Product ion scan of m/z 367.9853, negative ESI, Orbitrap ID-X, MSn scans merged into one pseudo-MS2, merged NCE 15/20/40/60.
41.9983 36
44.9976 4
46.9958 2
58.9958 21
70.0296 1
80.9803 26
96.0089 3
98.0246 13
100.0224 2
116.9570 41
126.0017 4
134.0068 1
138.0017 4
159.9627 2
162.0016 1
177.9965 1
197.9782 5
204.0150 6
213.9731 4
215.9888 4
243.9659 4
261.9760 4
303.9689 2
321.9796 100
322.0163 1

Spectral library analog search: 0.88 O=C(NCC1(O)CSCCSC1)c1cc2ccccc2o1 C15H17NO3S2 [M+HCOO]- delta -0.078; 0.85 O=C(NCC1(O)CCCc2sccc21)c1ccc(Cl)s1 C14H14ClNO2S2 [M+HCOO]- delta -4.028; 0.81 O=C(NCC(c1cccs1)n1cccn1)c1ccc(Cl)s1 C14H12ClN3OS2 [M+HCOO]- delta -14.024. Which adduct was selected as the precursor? [M+HCOO]-. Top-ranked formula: C11H14ClNO2S3. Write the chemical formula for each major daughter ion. 321.9796 C11H13ClNO2S3-, 116.9570 C4H2ClS-, 41.9983 CNO-. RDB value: 5. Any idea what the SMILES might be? O=C(NCC1(O)CSCCSC1)c1ccc(Cl)s1.
